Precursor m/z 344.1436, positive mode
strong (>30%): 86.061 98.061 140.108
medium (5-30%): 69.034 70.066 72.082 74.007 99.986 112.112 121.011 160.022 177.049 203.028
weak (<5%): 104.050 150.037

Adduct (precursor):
[M+H]+
Formulas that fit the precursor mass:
C15H19F6NO (-2.2 ppm), C18H21N3O2S (+2.6 ppm), C14H21N3O7 (-4.7 ppm), C10H17F4N7O2 (-4.8 ppm), C15H22F5NS (-8.7 ppm); 60 CHNOPSFCl formulas within 10 ppm
Give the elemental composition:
C18H21N3O2S
Do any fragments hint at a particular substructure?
72.082 = valine immonium; 70.066 = pyrrolinium (proline/pyrrolidine immonium)
Elucidated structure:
CC(C)C(C(=O)Nc1cnc(-c2ccccc2)s1)N1CCCC1=O
Instrument:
Bruker timsTOF Pro 2
Collision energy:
60 eV
CCS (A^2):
185.2
